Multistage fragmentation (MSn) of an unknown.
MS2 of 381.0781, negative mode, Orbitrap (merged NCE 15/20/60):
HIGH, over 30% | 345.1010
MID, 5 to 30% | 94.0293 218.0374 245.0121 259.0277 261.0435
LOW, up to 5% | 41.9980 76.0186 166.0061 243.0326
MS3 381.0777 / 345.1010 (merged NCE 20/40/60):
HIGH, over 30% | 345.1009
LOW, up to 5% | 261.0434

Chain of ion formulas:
C18H19Cl2N2O3-, minus ClH gives C18H18ClN2O3-
Adduct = [M+Cl]-
Formula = C18H19ClN2O3
Smiles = c1nc(OC2CCOCC2)ccc1C(=O)Nc1cc(Cl)ccc1C
